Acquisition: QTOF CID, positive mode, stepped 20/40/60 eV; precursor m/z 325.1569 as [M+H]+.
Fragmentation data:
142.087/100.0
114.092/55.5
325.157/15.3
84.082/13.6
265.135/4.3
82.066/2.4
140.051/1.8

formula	C16H21FN2O4
smiles	COC(=O)C1CCCN1CCC(=O)Nc1ccc(OC)c(F)c1
